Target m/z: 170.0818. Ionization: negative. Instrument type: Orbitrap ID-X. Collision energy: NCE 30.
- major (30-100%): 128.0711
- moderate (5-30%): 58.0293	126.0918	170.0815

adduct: [M-H]-
formula: C8H13NO3
smiles: CC(=O)NC1(C(=O)O)CCCC1
